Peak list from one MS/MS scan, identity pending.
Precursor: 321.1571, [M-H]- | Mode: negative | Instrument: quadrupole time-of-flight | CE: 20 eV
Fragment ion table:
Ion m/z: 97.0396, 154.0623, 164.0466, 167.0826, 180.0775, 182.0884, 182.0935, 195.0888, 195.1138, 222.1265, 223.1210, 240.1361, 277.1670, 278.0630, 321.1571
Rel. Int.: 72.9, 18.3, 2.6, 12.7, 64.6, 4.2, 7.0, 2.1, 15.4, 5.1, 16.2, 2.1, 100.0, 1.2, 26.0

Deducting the [M-H]- adduct from the precursor gives 321.1571 + 1.0073 = 322.1644 Da.
With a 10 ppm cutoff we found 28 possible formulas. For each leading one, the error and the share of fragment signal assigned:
C15H22N4O4 +0.8 ppm, 75%
C9H23N8O3P +4.0 ppm, 63%
C11H18N10O2 +9.2 ppm, 60%
The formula C15H22N4O4 best accounts for the observed fragments, at +0.8 ppm and RDBE 7.
Proposed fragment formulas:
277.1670 C14H21N4O2-, loss of carbon dioxide (CO2)
223.1210 C10H15N4O2-, loss of C5H6O2
195.1138 C10H15N2O2-, loss of C5H6N2O2
180.0775 C8H10N3O2-, loss of C7H11NO2
167.0826 C8H11N2O2-, loss of C7H10N2O2
154.0623 C6H8N3O2-, loss of C9H13NO2
97.0396 C4H5N2O-, loss of C11H16N2O3
Annotated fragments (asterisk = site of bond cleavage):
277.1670 *C(C1CC1)N1CCN(CC(=O)Nc2cc(C)on2)CC1
223.1210 *N1CCN(CC(=O)Nc2cc(C)on2)CC1
195.1138 *CN1CCN(C(C(=O)O)C2CC2)CC1
154.0623 *N(*)CC(=O)Nc1cc(C)on1
This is 2-cyclopropyl-2-(4-{[(5-methyl-1,2-oxazol-3-yl)carbamoyl]methyl}piperazin-1-yl)acetic acid (C15H22N4O4): Cc1cc(NC(=O)CN2CCN(C(C(=O)O)C3CC3)CC2)no1
